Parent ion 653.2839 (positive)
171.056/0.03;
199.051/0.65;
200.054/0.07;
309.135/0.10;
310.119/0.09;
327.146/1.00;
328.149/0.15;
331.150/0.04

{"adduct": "[2M+H]+", "neutral_mass": "326.1379", "formula": "C17H18N4O3", "smiles": "C1CC(=O)NC(C)C1NC(=O)c1cccc(Oc2cnccn2)c1", "instrument": "Bruker timsTOF Pro 2", "collision_energy": "20/40/60 eV combined", "ccs": "239.1"}
